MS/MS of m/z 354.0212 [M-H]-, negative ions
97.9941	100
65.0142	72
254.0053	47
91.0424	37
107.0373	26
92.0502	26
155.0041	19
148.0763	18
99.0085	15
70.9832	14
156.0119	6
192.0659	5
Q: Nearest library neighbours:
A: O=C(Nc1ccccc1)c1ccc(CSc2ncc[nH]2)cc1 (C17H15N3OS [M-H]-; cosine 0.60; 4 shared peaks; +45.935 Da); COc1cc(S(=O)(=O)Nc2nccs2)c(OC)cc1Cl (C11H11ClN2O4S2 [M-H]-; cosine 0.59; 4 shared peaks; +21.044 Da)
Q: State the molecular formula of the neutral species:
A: C13H13N3O5S2
Q: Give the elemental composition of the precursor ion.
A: C13H12N3O5S2-
Q: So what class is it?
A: Benzenesulfonamides
Q: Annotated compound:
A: succinylsulfathiazole
Q: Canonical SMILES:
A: O=C(O)CCC(=O)Nc1ccc(S(=O)(=O)Nc2nccs2)cc1
Q: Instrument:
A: Orbitrap ID-X, MSn scans merged into one pseudo-MS2
Q: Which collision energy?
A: NCE 20/30/40/60 merged
